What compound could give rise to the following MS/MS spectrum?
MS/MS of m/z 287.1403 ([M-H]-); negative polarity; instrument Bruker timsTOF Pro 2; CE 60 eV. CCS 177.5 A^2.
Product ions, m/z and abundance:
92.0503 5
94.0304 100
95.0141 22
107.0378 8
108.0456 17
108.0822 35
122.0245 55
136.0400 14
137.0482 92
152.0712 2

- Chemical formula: C16H20N2O3
- What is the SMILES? COc1cc(NC(=O)c2cc[nH]c2C(C)C)cc(OC)c1
